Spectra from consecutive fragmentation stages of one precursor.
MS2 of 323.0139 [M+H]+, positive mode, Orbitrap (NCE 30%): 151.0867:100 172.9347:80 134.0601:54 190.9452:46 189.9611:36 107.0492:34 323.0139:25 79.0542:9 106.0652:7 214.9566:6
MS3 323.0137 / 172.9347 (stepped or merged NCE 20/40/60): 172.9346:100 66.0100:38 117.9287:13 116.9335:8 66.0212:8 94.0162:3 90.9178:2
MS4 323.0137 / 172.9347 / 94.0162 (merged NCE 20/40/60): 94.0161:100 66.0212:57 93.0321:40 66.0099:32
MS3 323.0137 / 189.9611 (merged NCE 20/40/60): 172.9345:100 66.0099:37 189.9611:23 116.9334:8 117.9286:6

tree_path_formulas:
C12H12BrN4O2+, minus C8H10N2O gives C4H2BrN2O+, minus Br gives C4H2N2O+
C12H12BrN4O2+, minus C8H7NO gives C4H5BrN3O+
Question: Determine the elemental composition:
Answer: C12H11BrN4O2
Question: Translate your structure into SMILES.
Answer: COc1ccccc1C=NNC(=O)c1[nH]ncc1Br
Question: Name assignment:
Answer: 4-bromo-N'-(2-methoxybenzylidene)-1H-pyrazole-5-carbohydrazide
